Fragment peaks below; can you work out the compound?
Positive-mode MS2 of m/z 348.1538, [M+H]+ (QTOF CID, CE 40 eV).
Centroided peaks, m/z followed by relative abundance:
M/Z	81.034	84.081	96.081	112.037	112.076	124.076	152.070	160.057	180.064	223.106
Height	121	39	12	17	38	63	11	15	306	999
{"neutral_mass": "347.1457", "precursor_ion": "C15H21F3N3O3+", "fragments": "223.106 C9H14F3N2O+, 180.064 C7H9F3NO+, 81.034 C5H5O+", "diagnostic_ions": "84.081 = tetrahydropyridinium (piperidine type)", "formula": "C15H20F3N3O3", "rdbe": "6", "groups": "amide, tertiary amine, piperidine, furan, trifluoromethyl", "smiles": "C(NC(=O)C1CCCN(CC(=O)NCc2ccco2)C1)C(F)(F)F"}
